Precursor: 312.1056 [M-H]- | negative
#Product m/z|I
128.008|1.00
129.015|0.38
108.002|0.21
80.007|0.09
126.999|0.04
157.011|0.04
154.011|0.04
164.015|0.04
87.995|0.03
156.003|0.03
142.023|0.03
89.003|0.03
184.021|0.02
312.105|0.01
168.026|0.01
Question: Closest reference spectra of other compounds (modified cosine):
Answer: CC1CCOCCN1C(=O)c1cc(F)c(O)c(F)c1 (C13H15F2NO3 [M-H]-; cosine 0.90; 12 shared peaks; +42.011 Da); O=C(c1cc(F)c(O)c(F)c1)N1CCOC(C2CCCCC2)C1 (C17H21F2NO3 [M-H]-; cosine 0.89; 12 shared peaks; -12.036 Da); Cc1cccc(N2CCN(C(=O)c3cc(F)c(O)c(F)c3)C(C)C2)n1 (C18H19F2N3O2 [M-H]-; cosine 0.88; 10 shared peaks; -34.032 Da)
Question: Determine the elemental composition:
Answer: C15H17F2NO4
Question: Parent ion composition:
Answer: C15H16F2NO4-
Question: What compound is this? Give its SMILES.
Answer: CC1OCCC12CN(C(=O)c1ccc(O)c(F)c1F)CCO2
Question: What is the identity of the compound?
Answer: 2,3-difluoro-4-{1-methyl-2,6-dioxa-9-azaspiro[4.5]decane-9-carbonyl}phenol
Question: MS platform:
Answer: Bruker timsTOF Pro 2
Question: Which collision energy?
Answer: 60 eV
Question: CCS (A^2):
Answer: 171.0
